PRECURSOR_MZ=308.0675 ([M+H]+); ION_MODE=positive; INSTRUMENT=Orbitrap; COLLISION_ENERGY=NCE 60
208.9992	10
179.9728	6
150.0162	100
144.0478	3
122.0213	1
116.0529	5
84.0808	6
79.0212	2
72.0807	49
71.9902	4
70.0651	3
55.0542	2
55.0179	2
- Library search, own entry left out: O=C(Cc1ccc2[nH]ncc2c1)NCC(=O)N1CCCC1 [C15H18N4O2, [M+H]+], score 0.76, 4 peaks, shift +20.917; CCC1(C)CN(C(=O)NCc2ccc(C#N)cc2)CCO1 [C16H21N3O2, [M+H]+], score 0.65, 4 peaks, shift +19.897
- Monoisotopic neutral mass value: 307.0602
- Possible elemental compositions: C11H12F3N3O2S (0.0 ppm), C8H10F5N3O4 (+3.5 ppm), C14H11F2N3OS (+3.7 ppm), C8H13F4N3O3S (-3.8 ppm); 29 CHNOPSFCl formulas within 5 ppm
- Formula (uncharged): C11H12F3N3O2S
- Annotated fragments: 208.9992 C6H4F3N2OS+; 179.9728 C5HF3NOS+; 116.0529 C5H10NS+; 84.0808 C5H10N+; 72.0807 C4H10N+
- Equivalents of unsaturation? 6
- Which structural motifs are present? amide; thioether; pyrrolidine; pyrimidine; trifluoromethyl
- Best-matching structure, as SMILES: O=C(CSc1nc(=O)cc(C(F)(F)F)[nH]1)N1CCCC1
